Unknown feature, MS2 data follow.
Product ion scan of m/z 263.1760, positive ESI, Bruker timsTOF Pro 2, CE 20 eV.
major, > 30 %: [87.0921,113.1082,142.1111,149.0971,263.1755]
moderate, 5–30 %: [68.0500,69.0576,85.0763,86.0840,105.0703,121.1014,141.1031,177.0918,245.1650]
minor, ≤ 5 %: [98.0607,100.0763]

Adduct [M+H]+ -> M = 263.1760 - 1.0073 = 262.1687 Da
Candidates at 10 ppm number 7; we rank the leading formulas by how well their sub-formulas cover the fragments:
C15H22N2O2 +2.3 ppm, 100%
C8H19FN8O +8.2 ppm, 99%
C10H23ClN6 +5.5 ppm, 73%
C12H23FN2O3 -2.1 ppm, 65%
Consensus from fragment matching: C15H22N2O2 (+2.3 ppm error, RDBE 6).
With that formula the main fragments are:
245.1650 C15H21N2O+, loss of water (H2O)
149.0971 C10H13O+, loss of C5H10N2O
142.1111 C7H14N2O+, loss of C8H9O
141.1031 C7H13N2O+, loss of C8H10O
113.1082 C6H13N2+, loss of C9H10O2
87.0921 C4H11N2+, loss of C11H12O2
86.0840 C4H10N2+, loss of C11H13O2
85.0763 C4H9N2+, loss of C11H14O2
68.0500 C4H6N+, loss of C11H17NO2
ID: c1(C)cc(C)ccc1OC(C)C(=O)N1CCNCC1  FORMULA: C15H22N2O2
